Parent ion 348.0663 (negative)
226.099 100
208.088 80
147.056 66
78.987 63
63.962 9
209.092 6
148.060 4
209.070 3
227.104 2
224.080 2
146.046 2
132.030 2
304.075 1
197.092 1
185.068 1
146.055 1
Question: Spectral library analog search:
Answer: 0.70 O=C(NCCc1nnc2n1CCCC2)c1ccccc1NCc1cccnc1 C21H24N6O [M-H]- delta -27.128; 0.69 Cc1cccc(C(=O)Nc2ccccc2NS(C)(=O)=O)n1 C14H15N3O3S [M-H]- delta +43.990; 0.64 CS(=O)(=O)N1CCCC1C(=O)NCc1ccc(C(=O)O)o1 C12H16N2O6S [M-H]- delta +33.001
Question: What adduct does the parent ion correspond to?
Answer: [M-H]-
Question: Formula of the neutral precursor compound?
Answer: C15H15N3O5S
Question: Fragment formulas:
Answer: 226.099 C13H12N3O-, 208.088 C13H10N3-, 147.056 C8H7N2O-
Question: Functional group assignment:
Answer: carboxylic acid, amide, aniline nitrogen, sulfonamide, benzene ring, pyridine
Question: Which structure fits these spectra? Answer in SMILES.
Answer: Cc1ccc(NS(C)(=O)=O)c(NC(=O)c2cccc(C(=O)O)n2)c1
Question: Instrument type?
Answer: Bruker timsTOF Pro 2
Question: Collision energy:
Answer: 40 eV
Question: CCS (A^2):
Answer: 176.3
